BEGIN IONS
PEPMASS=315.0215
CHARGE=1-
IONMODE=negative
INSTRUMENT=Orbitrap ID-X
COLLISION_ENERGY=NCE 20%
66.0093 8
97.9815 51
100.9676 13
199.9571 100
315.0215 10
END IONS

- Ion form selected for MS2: [M-H]-
- Formulas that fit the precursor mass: C6H12ClF3N2O7 (+0.8 ppm), C11H15Cl2FO5 (+2.3 ppm), C10H15ClFO6P (+2.8 ppm), C8H11F3N4O2S2 (+3.9 ppm); 44 CHNOPSFCl formulas within 5 ppm
- What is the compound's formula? C8H11F3N4O2S2
- Identify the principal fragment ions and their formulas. 199.9571 C3HF3N3S2-; 100.9676 CF3S-; 97.9815 C2N3S-
- What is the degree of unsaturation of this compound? 4
- Proposed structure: CC(CO)CNC(=O)Nc1nnc(SC(F)(F)F)s1
